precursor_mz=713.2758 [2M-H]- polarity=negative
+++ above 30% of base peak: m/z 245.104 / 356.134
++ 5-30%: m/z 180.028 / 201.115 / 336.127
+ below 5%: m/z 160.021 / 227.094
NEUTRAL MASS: 357.1413
FORMULA: C15H18F3N5O2
SMILES: O=C(Nc1cncnc1N1CCCC1)C1CC(=O)N(CC(F)(F)F)C1
INSTRUMENT: Bruker timsTOF Pro 2
COLLISION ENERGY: 60 eV
CCS: 247.1
